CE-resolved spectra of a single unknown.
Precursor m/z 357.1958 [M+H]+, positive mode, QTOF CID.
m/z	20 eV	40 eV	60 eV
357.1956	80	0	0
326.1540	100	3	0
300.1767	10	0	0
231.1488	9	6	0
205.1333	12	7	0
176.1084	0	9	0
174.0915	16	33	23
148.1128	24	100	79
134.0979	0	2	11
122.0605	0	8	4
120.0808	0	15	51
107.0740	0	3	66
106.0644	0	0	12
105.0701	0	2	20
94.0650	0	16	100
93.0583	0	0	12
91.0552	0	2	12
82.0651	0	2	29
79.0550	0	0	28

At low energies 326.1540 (C15H24N3O3S+) dominates the spectrum; 94.0650 (C6H8N+) does so at high energies.
Fragmentation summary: 326.1540 C15H24N3O3S+, 300.1767 C14H26N3O2S+, 205.1333 C12H17N2O+, 174.0915 C11H12NO+, 148.1128 C10H14N+, 134.0979 C9H12N+, 120.0808 C8H10N+, 107.0740 C7H9N+. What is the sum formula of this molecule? C16H28N4O3S. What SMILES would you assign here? CNC(=O)c1ccc(C2CCCCN2CCCNS(C)(=O)=O)n1C.
